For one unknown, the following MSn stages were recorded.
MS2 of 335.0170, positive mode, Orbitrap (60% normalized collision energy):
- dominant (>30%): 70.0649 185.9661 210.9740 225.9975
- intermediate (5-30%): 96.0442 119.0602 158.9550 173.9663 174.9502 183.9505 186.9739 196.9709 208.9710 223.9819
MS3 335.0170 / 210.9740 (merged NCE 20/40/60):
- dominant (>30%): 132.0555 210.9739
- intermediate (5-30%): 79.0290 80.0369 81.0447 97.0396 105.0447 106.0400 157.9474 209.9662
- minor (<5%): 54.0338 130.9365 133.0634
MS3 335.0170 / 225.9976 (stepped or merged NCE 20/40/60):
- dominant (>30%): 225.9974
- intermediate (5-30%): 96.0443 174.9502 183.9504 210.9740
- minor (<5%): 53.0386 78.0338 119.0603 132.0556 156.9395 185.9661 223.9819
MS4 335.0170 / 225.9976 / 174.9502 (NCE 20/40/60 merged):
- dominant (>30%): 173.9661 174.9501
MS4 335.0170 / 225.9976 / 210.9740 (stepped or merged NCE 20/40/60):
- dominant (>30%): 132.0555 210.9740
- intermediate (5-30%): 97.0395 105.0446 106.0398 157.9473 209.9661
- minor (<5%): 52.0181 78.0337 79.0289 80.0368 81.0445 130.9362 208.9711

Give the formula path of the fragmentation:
C10H16BrN4O2S+, minus C3H10NO2S gives C7H6BrN3+
C10H16BrN4O2S+, minus C2H7NO2S gives C8H9BrN3+, minus CH3 gives C7H6BrN3+
Question: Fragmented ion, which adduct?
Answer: [M+H]+
Question: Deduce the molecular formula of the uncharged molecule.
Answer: C10H15BrN4O2S
Question: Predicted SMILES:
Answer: CN(C1CCN(c2ncc(Br)cn2)C1)S(C)(=O)=O
